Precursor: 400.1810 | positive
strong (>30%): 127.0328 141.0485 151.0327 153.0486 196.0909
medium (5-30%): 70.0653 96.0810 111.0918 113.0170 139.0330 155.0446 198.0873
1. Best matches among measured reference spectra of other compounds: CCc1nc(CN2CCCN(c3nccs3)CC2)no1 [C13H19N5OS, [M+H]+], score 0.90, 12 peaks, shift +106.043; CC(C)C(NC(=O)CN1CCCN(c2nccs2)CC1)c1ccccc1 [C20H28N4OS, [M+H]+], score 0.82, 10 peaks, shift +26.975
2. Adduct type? [M+H]+
3. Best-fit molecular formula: C20H25N5O2S
4. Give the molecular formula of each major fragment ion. 196.0909 C9H14N3S+, 153.0486 C7H9N2S+, 141.0485 C6H9N2S+
5. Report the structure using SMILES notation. Cc1cc(C)cc(OCc2noc(CN3CCCN(c4nccs4)CC3)n2)c1
6. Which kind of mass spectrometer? Bruker timsTOF Pro 2
7. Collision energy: 40 eV
8. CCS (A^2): 187.7
